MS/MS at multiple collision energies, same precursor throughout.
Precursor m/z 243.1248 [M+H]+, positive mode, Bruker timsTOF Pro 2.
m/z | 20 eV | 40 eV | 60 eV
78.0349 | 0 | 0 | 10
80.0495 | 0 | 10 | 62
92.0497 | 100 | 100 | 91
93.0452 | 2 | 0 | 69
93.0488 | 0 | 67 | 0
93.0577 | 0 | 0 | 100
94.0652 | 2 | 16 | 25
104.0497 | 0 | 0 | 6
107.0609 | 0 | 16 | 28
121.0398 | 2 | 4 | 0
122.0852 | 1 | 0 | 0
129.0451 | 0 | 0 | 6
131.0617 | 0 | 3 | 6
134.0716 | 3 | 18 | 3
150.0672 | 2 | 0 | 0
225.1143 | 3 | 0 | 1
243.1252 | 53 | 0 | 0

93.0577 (C6H7N+) becomes the base peak at high energy, while 92.0497 (C6H6N+) holds that role at low energy.
Fragments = 134.0716 C7H8N3+, 107.0609 C6H7N2+, 94.0652 C6H8N+, 93.0577 C6H7N+, 93.0452 C5H5N2+, 92.0497 C6H6N+, 80.0495 C5H6N+, 78.0349 C5H4N+
Formula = C13H14N4O
Smiles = Cc1cnc(C(=O)N(C)Cc2cccnc2)cn1
Name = N,5-dimethyl-N-[(pyridin-3-yl)methyl]pyrazine-2-carboxamide
